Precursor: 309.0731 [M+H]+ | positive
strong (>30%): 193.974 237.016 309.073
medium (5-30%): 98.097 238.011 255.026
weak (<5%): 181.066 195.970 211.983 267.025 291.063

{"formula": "C14H16N2O2S2", "fragments": "255.026 C10H11N2O2S2+; 237.016 C10H9N2OS2+; 193.974 C8H4NOS2+; 98.097 C6H12N+", "smiles": "CCC1CN(C(=O)c2csc(-c3ccsc3)n2)CCO1", "name": "2-ethyl-4-[2-(thiophen-3-yl)-1,3-thiazole-4-carbonyl]morpholine", "instrument": "Bruker timsTOF Pro 2", "collision_energy": "20 eV", "ccs": "170.9"}
